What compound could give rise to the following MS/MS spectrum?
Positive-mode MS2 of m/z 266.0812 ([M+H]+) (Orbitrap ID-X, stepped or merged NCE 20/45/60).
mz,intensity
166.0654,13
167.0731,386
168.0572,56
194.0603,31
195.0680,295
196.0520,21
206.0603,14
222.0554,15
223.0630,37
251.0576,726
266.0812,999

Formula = C16H11NO3
Name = Piperolactam A
Smiles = COc1cc2c3c(cc4ccccc4c3c1O)NC2=O
